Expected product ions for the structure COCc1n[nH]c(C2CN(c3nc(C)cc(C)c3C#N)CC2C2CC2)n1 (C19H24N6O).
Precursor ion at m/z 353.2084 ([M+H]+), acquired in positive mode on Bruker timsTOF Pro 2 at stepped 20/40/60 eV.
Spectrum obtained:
major (above 30% of base peak): [353.209]
moderate (5-30%): [160.088	162.104	198.104	240.150	293.177	321.183]
Ion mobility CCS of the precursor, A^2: 189.1
